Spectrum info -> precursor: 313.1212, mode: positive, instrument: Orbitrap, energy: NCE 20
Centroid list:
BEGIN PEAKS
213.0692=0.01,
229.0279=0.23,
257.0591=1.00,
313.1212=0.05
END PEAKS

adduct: [M+H]+
formula: C14H20N2O4S
groups: ester, carbamate, thiazole
smiles: n1c(C(=O)OCC)sc2c1CCN(C(=O)OC(C)(C)C)C2
